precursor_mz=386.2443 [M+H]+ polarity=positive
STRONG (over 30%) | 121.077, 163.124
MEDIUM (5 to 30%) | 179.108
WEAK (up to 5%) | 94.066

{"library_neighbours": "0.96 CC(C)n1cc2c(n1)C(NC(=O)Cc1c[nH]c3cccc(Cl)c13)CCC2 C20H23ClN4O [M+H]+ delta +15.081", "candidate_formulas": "C22H31N3O3 (+1.3 ppm), C16H36ClN3O5 (+6.9 ppm), C12H35N9OS2 (-9.3 ppm); 44 CHNOPSFCl formulas within 10 ppm", "formula": "C22H31N3O3", "smiles": "n1c2c(cn1C(C)C)CCCC2NC(=O)C(C)(C)c1ccc(OC)c(OC)c1", "instrument": "Bruker timsTOF Pro 2", "collision_energy": "40 eV", "ccs": "197.8"}
